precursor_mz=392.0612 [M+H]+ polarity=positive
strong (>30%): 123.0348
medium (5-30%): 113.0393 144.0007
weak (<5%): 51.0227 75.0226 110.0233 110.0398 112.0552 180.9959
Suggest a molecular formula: C18H12ClF2N3O3
Structure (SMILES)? COc1cc(=O)n(-c2ccc(F)cc2)nc1C(=O)Nc1ccc(F)c(Cl)c1
Instrument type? Orbitrap ID-X
CE: NCE 60%
